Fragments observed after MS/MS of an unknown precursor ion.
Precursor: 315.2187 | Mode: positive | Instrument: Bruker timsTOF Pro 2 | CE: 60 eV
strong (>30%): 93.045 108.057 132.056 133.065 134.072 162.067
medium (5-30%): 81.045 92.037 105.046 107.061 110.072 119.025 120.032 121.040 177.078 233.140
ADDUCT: [M+H]+
FORMULA: C18H26N4O
GROUPS: amide; pyridine
SMILES: Cc1nnc2ccc(C(=O)N(CC(C)C)C3CCCCC3)cn12
